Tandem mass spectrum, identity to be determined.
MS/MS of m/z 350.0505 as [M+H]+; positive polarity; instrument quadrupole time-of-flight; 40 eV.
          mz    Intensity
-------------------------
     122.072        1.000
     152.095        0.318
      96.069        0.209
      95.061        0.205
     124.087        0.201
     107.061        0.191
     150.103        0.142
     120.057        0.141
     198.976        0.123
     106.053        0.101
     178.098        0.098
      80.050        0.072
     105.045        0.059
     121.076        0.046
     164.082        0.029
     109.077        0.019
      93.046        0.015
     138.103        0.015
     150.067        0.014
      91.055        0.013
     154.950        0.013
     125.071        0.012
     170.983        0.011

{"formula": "C15H16BrN3O2", "groups": "amide, benzene ring, pyrazole, aryl bromide", "smiles": "CC(Oc1cccc(Br)c1)C(=O)N1CCc2[nH]ncc2C1"}
